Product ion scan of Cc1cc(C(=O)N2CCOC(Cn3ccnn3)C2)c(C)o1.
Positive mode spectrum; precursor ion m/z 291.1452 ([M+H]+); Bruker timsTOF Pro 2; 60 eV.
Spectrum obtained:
strong (>30%): 123.0448 [C7H7O2+]
medium (5-30%): 81.0339 [C5H5O+] 95.0494 [C6H7O+]
